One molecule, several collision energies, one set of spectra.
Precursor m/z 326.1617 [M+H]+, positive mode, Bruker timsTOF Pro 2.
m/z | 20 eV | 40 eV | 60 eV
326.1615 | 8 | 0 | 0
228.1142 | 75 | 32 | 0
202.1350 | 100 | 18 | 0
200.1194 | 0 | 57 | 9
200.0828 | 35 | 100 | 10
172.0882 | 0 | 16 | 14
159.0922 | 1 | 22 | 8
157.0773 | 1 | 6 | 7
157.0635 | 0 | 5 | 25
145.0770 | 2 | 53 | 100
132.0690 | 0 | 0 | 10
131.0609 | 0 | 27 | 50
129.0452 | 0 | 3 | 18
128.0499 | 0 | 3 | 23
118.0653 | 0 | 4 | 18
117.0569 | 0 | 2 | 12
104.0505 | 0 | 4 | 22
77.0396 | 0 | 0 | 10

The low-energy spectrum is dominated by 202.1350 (C12H16N3+), the high-energy spectrum by 145.0770 (C9H9N2+).
- What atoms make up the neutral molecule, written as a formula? C17H19N5O2
- SMILES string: N#Cc1ccccc1N1CCCN(C(=O)NCc2ccon2)CC1
